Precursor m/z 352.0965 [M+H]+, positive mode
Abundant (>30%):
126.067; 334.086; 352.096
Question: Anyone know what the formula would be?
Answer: C15H17N3O5S
Question: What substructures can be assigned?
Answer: carboxylic acid, methoxy, sulfonamide, benzene ring, pyrazole
Question: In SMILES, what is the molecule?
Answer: c1c(NS(=O)(=O)c2cc(C(=O)O)cc3c2CCC3)c(OC)nn1C
Question: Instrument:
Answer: Bruker timsTOF Pro 2
Question: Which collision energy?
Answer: 20 eV
Question: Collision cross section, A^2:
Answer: 174.9
